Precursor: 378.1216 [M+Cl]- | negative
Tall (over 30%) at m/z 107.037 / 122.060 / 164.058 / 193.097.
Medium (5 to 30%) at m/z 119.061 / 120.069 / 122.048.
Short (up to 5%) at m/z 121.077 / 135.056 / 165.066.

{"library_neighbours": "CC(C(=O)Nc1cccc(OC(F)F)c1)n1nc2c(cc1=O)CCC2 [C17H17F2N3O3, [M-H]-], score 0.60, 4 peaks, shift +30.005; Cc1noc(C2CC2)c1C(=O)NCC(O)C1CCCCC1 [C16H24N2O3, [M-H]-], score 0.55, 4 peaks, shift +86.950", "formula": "C18H21N3O4", "fragments": "193.097 C10H13N2O2-, 165.066 C8H9N2O2-, 122.060 C7H8NO-, 120.069 C7H8N2-, 119.061 C7H7N2-", "smiles": "c1ccc(OC)cc1NC(=O)Nc1cc(C(=O)OCC)c(C)nc1C", "instrument": "Orbitrap ID-X", "collision_energy": "NCE 60%"}
